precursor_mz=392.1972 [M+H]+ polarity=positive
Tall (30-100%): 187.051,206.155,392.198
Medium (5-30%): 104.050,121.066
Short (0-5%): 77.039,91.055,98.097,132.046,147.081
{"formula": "C23H25N3O3", "fragments": "206.155 C13H20NO+; 187.051 C10H7N2O2+; 121.066 C8H9O+; 104.050 C7H6N+; 91.055 C7H7+; 77.039 C6H5+", "smiles": "COc1ccccc1CC1CCN(C(=O)c2nn(-c3ccccc3)cc2O)CC1", "instrument": "Bruker timsTOF Pro 2", "collision_energy": "stepped 20/40/60 eV", "ccs": "202.3"}
